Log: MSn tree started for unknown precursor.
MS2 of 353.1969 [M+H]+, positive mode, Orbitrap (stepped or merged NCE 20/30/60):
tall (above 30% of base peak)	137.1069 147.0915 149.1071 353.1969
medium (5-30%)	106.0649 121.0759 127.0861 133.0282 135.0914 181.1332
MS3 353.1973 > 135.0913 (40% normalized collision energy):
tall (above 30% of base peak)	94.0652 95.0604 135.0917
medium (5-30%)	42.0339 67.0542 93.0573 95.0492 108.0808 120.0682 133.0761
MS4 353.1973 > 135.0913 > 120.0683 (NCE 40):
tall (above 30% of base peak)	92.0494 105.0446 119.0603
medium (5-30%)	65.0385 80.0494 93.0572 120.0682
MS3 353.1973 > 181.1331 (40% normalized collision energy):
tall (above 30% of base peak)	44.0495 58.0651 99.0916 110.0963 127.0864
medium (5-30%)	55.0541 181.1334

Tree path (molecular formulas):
C20H25N4O2+ -(C12H14N2O2)-> C8H11N2+ -(CH3)-> C7H8N2+
Formula: C20H24N4O2
Smiles: Cn1nc2c(c1CNC(=O)c1cccc(C(=O)NC3CC3)c1)CCCC2
